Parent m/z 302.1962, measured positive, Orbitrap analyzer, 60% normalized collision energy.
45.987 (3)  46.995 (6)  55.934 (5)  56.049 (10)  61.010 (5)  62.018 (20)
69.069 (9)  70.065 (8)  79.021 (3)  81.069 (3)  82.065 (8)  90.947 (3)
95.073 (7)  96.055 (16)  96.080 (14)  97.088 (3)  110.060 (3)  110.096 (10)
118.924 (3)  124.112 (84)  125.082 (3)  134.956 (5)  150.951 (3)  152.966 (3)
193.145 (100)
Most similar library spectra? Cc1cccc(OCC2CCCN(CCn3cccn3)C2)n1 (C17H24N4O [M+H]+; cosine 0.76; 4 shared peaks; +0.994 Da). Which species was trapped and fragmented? [M+H]+. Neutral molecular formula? C16H23N5O. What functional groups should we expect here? tertiary amine; pyridine; piperidine. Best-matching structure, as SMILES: Cc1cc(OCC2CCN(CCn3nccn3)CC2)ccn1.
